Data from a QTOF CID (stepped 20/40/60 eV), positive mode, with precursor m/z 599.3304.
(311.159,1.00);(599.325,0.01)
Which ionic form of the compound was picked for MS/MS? [2M+Na]+
Assigned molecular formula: C14H20N6O
Label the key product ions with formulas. 311.159 C14H20N6NaO+
